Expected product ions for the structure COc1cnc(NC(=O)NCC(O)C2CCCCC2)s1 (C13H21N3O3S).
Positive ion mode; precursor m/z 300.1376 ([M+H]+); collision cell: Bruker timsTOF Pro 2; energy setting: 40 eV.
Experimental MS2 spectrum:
dominant [> 30 %]: m/z 116.0042 [C3H4N2OS+] / 131.0278 [C4H7N2OS+] / 157.0071 [C5H5N2O2S+]
intermediate [5–30 %]: m/z 88.0095 [C2H4N2S+] / 89.0064 / 113.9887 [C3H2N2OS+] / 126.1282 [C8H16N+] / 141.9836 [C4H2N2O2S+]
